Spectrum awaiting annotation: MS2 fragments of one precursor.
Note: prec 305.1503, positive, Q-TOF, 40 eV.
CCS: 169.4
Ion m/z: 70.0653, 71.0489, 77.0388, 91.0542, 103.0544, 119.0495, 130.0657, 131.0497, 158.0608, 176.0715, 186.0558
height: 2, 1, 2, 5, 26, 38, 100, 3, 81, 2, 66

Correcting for [M+H]+, the parent compound comes out at 305.1503 - 1.0073 = 304.1430 Da.
Only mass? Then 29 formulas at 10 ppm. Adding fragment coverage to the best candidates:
C16H20N2O4 +2.4 ppm, 98%
C14H17FN6O -5.8 ppm, 79%
C9H17FN8O3 +7.4 ppm, 68%
Selected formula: C16H20N2O4 (error +2.4 ppm, RDBE 8).
Explained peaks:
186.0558 C11H8NO2+, loss of C5H13NO2
158.0608 C10H8NO+, loss of C6H13NO3
130.0657 C9H8N+, loss of C7H13NO4
91.0542 C7H7+, loss of C9H14N2O4
Substructures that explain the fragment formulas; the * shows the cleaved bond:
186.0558 *C(=O)c1ncoc1-c1ccc(C)cc1
158.0608 *c1ncoc1-c1ccc(C)cc1
91.0542 *c1ccc(C)cc1
Output: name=N-(2-hydroxy-3-methoxypropyl)-N-methyl-5-(4-methylphenyl)-1,3-oxazole-4-carboxamide; formula=C16H20N2O4; smiles=COCC(O)CN(C)C(=O)c1ncoc1-c1ccc(C)cc1
